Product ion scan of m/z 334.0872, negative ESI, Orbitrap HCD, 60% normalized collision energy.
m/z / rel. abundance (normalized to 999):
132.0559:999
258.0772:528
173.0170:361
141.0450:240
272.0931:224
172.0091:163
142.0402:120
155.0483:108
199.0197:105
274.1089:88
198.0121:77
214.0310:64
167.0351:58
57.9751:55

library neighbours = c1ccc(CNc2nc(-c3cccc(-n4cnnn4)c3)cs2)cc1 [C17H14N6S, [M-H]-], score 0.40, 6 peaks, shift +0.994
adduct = [M-H]-
neutral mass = 335.0953
candidate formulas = C8H23ClN5O3PS (-0.9 ppm), C16H13N7S (-2.5 ppm), C18H13F4NO (+3.4 ppm); 41 CHNOPSFCl formulas within 5 ppm
formula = C16H13N7S
precursor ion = C16H12N7S-
groups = benzene ring; pyridine; thiazole
smiles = Cc1cccnc1Nc1nc(-c2cccc(-n3cnnn3)c2)cs1
